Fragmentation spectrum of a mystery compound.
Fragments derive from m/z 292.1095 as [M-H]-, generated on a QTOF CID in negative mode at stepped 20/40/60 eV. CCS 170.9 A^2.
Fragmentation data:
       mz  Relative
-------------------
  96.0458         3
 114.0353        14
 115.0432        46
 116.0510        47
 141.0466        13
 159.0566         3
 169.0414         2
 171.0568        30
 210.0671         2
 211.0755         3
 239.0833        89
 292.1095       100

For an [M-H]- ion, the uncharged species has mass 292.1095 + 1.0073 = 293.1168 Da.
Even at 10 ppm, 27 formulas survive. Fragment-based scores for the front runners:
C8H17FN7O2P +0.8 ppm, 94%
C10H15N9S -1.1 ppm, 84%
C17H15N3O2 +1.2 ppm, 99%
C12H16ClN7 +4.1 ppm, 84%
C17H15N3O2 explains the most fragment signal, so it is taken as the formula (+1.2 ppm, 12 rings plus double bonds).
Annotated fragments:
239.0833 C14H11N2O2-, loss of C3H3N
171.0568 C10H7N2O-, loss of C7H7NO
116.0510 C8H6N-, loss of C9H8N2O2
115.0432 C8H5N-, loss of C9H9N2O2
114.0353 C8H4N-, loss of C9H10N2O2
Observed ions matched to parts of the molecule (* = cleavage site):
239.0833 *N(Cc1ccco1)C(=O)c1ccc2cc[nH]c2c1
116.0510 *c1ccc2cc[nH]c2c1
115.0432 *c1ccc2cc[nH]c2c1
114.0353 *c1ccc2cc[nH]c2c1
The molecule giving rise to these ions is N#CCCN(Cc1ccco1)C(=O)c1ccc2cc[nH]c2c1 (C17H15N3O2).
